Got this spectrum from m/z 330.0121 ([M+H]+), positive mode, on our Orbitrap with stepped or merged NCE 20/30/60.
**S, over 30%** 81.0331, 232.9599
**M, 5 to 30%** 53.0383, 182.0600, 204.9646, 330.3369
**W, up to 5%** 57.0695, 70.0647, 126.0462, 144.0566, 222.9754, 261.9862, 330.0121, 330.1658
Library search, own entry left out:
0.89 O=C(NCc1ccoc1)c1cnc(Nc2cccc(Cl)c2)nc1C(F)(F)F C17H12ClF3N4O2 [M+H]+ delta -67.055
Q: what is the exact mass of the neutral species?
329.0051
Neutral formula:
C16H12BrNO2
Main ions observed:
232.9599 C11H6BrO+, 204.9646 C10H6Br+, 182.0600 C12H8NO+, 81.0331 C5H5O+, 53.0383 C4H5+
Annotated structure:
c12cccc(Br)c1cccc2C(=O)NCc1ccco1
